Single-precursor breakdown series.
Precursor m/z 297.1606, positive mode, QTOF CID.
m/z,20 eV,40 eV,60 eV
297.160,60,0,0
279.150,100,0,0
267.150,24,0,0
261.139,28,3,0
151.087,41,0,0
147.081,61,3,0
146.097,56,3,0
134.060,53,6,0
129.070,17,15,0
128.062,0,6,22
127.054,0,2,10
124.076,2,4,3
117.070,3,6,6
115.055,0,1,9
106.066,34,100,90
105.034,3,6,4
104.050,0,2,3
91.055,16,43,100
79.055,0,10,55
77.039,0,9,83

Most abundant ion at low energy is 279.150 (C18H19N2O+); at high energy it is 91.055 (C7H7+).
ADDUCT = [M+H]+
FRAGMENTS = 279.150 C18H19N2O+, 267.150 C17H19N2O+, 261.139 C18H17N2+, 151.087 C8H11N2O+, 147.081 C10H11O+, 146.097 C10H12N+, 134.060 C8H8NO+, 129.070 C10H9+
FORMULA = C18H20N2O2
SMILES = Cc1cnc(C(=O)NC2CCOC2c2ccccc2)cc1C
NAME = rac-4,5-dimethyl-N-[(2R,3S)-2-phenyloxolan-3-yl]pyridine-2-carboxamide
